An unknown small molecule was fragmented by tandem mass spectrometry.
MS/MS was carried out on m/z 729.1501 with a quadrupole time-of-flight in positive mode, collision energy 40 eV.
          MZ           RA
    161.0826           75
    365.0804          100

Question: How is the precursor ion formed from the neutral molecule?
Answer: [2M+H]+
Question: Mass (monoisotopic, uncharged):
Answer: 364.0727
Question: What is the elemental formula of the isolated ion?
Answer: C38H27Cl2N8O4+
Question: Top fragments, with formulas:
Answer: 365.0804 C19H14ClN4O2+; 161.0826 C8H9N4+
Question: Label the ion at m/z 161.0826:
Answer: C8H9N4+
Question: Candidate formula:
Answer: C19H13ClN4O2
Question: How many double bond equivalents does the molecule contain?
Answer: 15
Question: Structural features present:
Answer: amide, phenol, benzene ring, aryl chloride
Question: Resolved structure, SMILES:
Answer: O=C(Nc1cccc(-c2nnc[nH]2)c1)c1cc(Cl)c2ccccc2c1O
Question: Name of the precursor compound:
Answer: 4-chloro-1-hydroxy-N-[3-(4H-1,2,4-triazol-3-yl)phenyl]naphthalene-2-carboxamide
